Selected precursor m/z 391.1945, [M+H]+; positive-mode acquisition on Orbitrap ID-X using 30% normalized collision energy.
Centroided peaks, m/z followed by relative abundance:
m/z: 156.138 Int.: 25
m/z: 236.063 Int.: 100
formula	C20H24F2N4O2
smiles	Cn1nc(-c2ccc(F)cc2F)cc1NC(=O)N1CCCC2(CCOCC2)C1
